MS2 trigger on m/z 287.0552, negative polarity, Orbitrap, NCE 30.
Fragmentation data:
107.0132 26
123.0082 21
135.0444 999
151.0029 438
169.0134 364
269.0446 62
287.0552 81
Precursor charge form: [M-H]-
Which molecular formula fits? C15H12O6
Identify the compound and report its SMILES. O=C(C=Cc1ccc(O)c(O)c1)c1ccc(O)c(O)c1O
Name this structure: Okanin
Natural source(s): Cacia confusa, Acacia confusa and 12 more
